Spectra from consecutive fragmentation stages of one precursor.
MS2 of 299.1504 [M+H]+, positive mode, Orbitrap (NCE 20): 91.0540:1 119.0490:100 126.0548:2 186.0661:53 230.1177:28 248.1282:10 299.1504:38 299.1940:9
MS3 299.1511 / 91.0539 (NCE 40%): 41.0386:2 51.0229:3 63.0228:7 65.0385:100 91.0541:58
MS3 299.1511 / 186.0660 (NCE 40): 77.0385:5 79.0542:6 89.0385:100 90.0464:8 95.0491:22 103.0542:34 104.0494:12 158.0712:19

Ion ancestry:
C16H19N4O2+, minus C9H12N4O2 gives C7H7+
C16H19N4O2+, minus C6H11NO gives C10H8N3O+
Question: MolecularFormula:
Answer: C16H18N4O2
Question: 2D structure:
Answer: O=C(c1cccc(Cn2ccnn2)c1)N1CC2COCC2C1
